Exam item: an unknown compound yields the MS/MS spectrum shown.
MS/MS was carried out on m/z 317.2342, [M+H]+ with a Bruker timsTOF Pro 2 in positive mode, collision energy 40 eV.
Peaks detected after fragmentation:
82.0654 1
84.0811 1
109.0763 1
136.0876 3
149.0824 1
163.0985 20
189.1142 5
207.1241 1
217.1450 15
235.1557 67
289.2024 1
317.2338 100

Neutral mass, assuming [M+H]+: 317.2342 - 1.0073 = 316.2269 Da.
A 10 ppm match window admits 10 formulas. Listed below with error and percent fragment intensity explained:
C18H28N4O +1.9 ppm, 100%
C16H33N2O2P -3.3 ppm, 100%
C17H33ClN2O -3.9 ppm, 99%
C17H32O5 +6.2 ppm, 95%
C11H25FN10 +6.8 ppm, 78%
Result: C18H28N4O (+1.9 ppm, RDBE 7). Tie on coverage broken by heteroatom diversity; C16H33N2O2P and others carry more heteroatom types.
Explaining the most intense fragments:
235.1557 C12H19N4O+, loss of C6H10
217.1450 C12H17N4+, loss of C6H12O
189.1142 C10H13N4+, loss of C8H16O
163.0985 C8H11N4+, loss of C10H18O
We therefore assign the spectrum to c1nc(NC2CC2)cc(N2CCC(OC3CCCCC3)CC2)n1, a compound of formula C18H28N4O.
